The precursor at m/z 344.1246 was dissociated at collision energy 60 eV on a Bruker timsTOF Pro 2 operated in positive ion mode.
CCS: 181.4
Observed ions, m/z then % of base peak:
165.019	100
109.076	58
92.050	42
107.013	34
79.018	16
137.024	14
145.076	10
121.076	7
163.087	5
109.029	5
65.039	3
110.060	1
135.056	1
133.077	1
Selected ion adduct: [M+H]+. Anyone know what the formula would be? C17H17N3O5. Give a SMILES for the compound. Cc1cccc(NC(=O)CCNC(=O)c2cc3c(cc2O)OCO3)n1. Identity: 3-[(6-hydroxy-1,3-dioxaindan-5-yl)formamido]-N-(6-methylpyridin-2-yl)propanamide.
